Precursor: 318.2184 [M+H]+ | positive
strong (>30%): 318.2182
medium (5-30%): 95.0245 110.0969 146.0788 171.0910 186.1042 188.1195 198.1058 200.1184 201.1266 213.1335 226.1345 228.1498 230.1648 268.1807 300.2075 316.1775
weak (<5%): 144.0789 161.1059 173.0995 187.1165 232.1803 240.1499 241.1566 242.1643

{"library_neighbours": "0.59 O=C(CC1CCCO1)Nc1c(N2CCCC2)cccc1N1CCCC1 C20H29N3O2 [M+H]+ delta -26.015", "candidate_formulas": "C18H27N3O2 (+2.5 ppm), C16H32NO3P (-2.7 ppm), C11H24FN9O (+7.4 ppm), C15H28F5N (-9.7 ppm); 12 CHNOPSFCl formulas within 10 ppm", "formula": "C18H27N3O2", "groups": "amide, methoxy, aniline nitrogen, benzene ring, pyrrolidine", "name": "N-[2,6-bis(pyrrolidin-1-yl)phenyl]-2-methoxypropanamide", "smiles": "COC(C)C(=O)Nc1c(N2CCCC2)cccc1N1CCCC1", "instrument": "Bruker timsTOF Pro 2", "collision_energy": "20/40/60 eV combined", "ccs": "174.5"}
